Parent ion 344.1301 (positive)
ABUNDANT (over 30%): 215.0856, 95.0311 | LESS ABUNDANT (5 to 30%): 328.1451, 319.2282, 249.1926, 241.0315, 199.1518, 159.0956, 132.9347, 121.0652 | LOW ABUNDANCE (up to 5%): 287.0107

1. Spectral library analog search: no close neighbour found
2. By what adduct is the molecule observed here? [M+H]+
3. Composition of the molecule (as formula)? C19H18FNO4
4. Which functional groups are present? carboxylic acid; amide; benzene ring; aryl fluoride
5. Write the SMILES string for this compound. Cc1cc(CNC(=O)C2(C(=O)O)CC2)ccc1Oc1ccc(F)cc1
6. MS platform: Bruker timsTOF Pro 2
7. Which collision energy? 20/40/60 eV combined
8. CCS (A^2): 270.9
